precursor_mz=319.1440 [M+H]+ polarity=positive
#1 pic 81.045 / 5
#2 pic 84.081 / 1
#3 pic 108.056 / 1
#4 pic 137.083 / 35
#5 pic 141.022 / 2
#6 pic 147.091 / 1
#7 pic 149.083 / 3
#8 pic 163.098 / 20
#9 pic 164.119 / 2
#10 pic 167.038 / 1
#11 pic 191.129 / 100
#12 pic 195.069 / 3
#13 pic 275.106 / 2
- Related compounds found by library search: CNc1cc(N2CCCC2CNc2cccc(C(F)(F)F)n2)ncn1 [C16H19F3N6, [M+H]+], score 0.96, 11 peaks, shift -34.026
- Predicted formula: C15H19ClN6
- SMILES: CNc1cc(N2CCCC2CNc2ccc(Cl)cn2)ncn1
- Instrument: Bruker timsTOF Pro 2
- CE: 40 eV
